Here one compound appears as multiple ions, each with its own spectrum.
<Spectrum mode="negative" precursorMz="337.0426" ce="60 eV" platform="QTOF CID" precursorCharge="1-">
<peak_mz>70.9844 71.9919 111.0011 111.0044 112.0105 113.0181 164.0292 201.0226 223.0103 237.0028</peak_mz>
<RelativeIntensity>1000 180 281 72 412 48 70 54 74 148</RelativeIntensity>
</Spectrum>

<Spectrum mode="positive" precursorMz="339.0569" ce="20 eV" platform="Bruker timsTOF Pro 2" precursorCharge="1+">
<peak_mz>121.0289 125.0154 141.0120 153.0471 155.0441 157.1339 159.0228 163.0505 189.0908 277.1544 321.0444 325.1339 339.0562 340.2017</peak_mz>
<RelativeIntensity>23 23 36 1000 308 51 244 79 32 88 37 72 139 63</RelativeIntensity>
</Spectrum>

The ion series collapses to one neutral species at 338.0499 from 337.0426 as [M-H]-, 338.0496 from 339.0569 as [M+H]+.
Formula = C15H15ClN2O3S
Fragments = from the [M+H]+ precursor, 321.0444 C15H14ClN2O2S+, 153.0471 C9H10Cl+, 141.0120 C5H5N2OS+
Smiles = CC(C)(C(=O)NCc1nc(C(=O)O)cs1)c1ccc(Cl)cc1
